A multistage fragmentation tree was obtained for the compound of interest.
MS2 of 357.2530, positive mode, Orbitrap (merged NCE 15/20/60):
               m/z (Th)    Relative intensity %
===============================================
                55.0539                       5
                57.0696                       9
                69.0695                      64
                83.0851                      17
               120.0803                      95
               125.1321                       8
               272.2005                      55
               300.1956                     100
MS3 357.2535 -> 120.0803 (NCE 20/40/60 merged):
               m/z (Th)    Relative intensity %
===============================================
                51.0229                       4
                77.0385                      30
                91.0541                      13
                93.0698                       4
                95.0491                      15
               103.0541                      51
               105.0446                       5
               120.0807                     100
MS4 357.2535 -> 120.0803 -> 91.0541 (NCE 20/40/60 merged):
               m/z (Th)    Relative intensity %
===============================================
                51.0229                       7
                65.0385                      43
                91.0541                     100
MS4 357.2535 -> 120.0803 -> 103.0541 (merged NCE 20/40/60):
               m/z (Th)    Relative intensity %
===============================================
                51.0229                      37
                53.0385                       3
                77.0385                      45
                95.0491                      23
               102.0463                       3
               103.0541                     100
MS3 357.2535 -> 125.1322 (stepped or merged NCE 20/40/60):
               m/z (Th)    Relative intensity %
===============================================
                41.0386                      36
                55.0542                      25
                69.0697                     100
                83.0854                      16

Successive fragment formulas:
C22H33N2O2+ -(C14H23NO2)-> C8H10N+ -(CH3N)-> C7H7+
C22H33N2O2+ -(C14H23NO2)-> C8H10N+ -(H3N)-> C8H7+
C22H33N2O2+ -(C13H16N2O2)-> C9H17+
1. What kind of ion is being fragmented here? [M+H]+
2. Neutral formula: C22H32N2O2
3. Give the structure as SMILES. CC(C)C1CCC(C(=O)NC(Cc2ccccc2)C(=O)NC2CC2)CC1
